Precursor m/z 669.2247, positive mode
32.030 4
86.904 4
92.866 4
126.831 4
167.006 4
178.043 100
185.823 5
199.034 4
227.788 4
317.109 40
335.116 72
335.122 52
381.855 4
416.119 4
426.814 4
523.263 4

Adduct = [2M+H]+
Formula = C15H18N4O3S
Name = 1-[(4-hydroxyoxan-4-yl)methyl]-3-(5-phenyl-1,3,4-thiadiazol-2-yl)urea
Smiles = O=C(NCC1(O)CCOCC1)Nc1nnc(-c2ccccc2)s1
Instrument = Bruker timsTOF Pro 2
Collision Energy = stepped 20/40/60 eV
Ccs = 263.3
